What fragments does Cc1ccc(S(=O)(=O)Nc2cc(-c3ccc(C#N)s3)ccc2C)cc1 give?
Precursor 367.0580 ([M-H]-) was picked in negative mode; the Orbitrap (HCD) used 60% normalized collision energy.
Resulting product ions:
[155.017,64%] <C7H7O2S->
[107.050,13%]
[91.055,40%] <C7H7->
[63.962,100%] <O2S->
